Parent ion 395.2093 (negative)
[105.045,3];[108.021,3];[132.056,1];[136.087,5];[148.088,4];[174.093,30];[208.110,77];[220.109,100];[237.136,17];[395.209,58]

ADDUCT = [M-H]-
FORMULA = C22H28N4O3
GROUPS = amide, methoxy, benzene ring, piperidine, pyrazole
SMILES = COCC(=O)Nc1c[nH]nc1C1CCCN(C(=O)c2ccc3c(c2)CCCC3)C1
INSTRUMENT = Bruker timsTOF Pro 2
COLLISION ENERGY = 40 eV
CCS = 197.1
